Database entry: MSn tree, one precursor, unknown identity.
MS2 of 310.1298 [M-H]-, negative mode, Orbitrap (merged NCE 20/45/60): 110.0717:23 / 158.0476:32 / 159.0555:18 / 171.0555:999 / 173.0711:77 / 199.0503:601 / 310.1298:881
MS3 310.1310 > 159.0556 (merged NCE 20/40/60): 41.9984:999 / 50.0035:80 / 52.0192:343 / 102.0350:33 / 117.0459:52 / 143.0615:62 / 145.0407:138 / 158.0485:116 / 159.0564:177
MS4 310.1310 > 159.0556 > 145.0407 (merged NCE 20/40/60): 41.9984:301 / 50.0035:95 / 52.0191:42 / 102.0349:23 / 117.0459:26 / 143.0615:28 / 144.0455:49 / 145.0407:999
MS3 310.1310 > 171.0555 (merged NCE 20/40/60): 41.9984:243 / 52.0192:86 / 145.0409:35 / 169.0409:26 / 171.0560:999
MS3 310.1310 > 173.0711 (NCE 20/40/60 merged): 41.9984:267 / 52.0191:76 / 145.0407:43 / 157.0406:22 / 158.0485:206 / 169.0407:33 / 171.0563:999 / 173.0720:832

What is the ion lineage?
C16H16N5O2- -(C7H9N3O)-> C9H7N2O- -(CH2)-> C8H5N2O-
C16H16N5O2- -(C6H9N3O)-> C10H7N2O-
C16H16N5O2- -(C6H7N3O)-> C10H9N2O-
{"formula": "C16H17N5O2", "smiles": "Cc1n[nH]c(C)c1NC(=O)CCc1nc(=O)c2ccccc2[nH]1"}
